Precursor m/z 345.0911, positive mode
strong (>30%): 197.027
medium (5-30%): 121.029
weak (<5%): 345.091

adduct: [M+H]+
formula: C17H16N2O4S
groups: sulfone, methoxy, benzene ring
smiles: CCS(=O)(=O)c1ccc(-c2nc(-c3ccccc3OC)no2)cc1
name: 5-[4-(ethanesulfonyl)phenyl]-3-(2-methoxyphenyl)-1,2,4-oxadiazole
instrument: Bruker timsTOF Pro 2
collision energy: 20 eV
ccs: 182.9
